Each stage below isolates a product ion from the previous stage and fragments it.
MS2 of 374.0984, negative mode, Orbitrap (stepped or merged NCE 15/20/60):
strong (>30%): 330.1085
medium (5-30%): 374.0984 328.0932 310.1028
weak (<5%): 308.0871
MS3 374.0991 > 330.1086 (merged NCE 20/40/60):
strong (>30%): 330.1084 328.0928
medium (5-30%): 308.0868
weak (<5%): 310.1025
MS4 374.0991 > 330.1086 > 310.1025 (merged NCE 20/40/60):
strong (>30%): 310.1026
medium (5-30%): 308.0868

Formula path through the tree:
C23H14F2NO2- -(CO2)-> C22H14F2N- -(FH)-> C22H13FN-
{"adduct": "[M-H]-", "formula": "C23H15F2NO2", "name": "Brequinar", "smiles": "Cc1c(-c2ccc(-c3ccccc3F)cc2)nc2ccc(F)cc2c1C(=O)O"}
